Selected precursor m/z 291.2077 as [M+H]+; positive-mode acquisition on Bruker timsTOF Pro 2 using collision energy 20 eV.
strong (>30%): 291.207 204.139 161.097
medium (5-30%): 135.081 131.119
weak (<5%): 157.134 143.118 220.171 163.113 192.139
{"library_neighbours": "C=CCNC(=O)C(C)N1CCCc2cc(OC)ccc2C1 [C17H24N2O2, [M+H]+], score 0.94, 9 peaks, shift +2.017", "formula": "C17H26N2O2", "fragments": "204.139 C13H18NO+, 161.097 C11H13O+, 157.134 C8H17N2O+, 135.081 C9H11O+, 131.119 C6H15N2O+", "smiles": "C(C)(C(=O)NC(C)C)N1CCCc2cc(OC)ccc2C1"}
